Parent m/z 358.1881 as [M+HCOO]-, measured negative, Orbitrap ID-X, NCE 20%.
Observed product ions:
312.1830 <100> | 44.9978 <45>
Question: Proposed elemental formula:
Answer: C17H23N5O
Question: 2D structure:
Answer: CC(C)(C)c1ccc(NC(=O)N2CC(Cn3ccnn3)C2)cc1
